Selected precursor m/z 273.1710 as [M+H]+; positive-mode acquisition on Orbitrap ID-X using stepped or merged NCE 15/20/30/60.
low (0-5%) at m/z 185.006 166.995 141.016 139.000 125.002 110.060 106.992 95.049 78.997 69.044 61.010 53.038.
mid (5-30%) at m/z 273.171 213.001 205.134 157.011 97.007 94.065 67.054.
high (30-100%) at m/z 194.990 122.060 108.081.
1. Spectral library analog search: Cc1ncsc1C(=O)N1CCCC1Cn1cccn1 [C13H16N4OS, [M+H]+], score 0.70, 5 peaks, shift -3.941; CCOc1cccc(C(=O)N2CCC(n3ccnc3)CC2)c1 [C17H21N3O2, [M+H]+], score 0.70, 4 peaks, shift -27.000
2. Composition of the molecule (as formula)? C15H20N4O
3. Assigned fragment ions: 205.134 C12H17N2O+, 122.060 C7H8NO+, 108.081 C7H10N+, 94.065 C6H8N+, 67.054 C5H7+, 53.038 C4H5+
4. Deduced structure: Cc1ccc(C(=O)N2CCC(n3ccnc3)CC2)n1C
